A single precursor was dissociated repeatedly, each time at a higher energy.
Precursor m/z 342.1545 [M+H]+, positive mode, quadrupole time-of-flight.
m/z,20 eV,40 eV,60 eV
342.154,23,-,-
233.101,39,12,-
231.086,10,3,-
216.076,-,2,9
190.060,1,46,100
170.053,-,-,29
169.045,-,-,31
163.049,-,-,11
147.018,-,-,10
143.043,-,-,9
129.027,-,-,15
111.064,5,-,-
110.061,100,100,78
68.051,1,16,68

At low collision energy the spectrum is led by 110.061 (C6H8NO+); at high energy, 190.060 (C7H7F3N3+) takes over.
Q: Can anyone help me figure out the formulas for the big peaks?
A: 233.101 C9H12F3N4+; 190.060 C7H7F3N3+; 170.053 C7H6F2N3+; 147.018 C5H2F3N2+; 110.061 C6H8NO+; 68.051 C4H6N+
Q: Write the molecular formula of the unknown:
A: C15H18F3N5O
Q: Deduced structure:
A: Cc1noc(C)c1CN1CCN(c2nccc(C(F)(F)F)n2)CC1
